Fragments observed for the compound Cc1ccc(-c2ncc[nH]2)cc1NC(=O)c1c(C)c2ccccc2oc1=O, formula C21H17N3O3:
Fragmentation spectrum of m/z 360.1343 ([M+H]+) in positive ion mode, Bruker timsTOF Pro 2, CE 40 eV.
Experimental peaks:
abundant, > 30 %	187.0398 [C11H7O3+]
less abundant, 5–30 %	115.0548 [C9H7+] 174.1034 [C10H12N3+]
low abundance, ≤ 5 %	159.0446 [C10H7O2+]
Collision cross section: 191.0
